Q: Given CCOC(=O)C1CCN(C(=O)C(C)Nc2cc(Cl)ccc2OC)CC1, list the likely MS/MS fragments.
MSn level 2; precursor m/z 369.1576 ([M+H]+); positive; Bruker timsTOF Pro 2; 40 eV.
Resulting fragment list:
strong (>30%): 184.0530 [C9H11ClNO+]
medium (5-30%): 112.0761 [C6H10NO+] 154.0059 [C7H5ClNO+] 155.0140 158.1180 [C8H16NO2+]
